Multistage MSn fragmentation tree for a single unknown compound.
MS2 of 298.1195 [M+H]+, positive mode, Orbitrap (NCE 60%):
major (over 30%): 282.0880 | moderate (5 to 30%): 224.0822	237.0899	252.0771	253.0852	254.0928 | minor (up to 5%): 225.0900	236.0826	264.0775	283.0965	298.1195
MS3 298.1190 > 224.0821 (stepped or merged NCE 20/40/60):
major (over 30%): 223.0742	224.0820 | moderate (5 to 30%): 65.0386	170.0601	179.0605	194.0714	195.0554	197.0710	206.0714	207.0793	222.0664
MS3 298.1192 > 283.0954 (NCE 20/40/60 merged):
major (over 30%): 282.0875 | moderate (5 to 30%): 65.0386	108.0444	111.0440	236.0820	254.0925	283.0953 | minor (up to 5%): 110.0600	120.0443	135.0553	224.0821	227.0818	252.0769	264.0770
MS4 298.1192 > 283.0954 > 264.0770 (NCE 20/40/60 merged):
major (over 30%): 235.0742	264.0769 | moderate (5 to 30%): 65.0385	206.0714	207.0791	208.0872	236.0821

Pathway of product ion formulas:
C16H16N3O3+ -(C3H6O2)-> C13H10N3O+
C16H16N3O3+ -(CH3)-> C15H13N3O3+ -(H3O)-> C15H10N3O2+
Q: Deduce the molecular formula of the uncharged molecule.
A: C16H15N3O3
Q: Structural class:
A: Benzodiazines
Q: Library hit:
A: JANEX-1
Q: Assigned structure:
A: COc1cc2ncnc(Nc3ccc(O)cc3)c2cc1OC
